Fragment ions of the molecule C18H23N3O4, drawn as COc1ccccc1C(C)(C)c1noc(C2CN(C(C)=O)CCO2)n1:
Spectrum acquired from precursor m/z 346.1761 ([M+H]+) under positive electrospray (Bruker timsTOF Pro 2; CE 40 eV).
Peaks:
strong [> 30 %]: [121.065, 149.096, 174.092]
medium [5–30 %]: [86.061, 91.055, 120.045, 124.076, 128.070, 134.060, 159.068, 164.107, 176.095, 191.118]
weak [≤ 5 %]: [77.039, 93.071, 107.050, 109.065, 131.073, 133.054, 134.073]
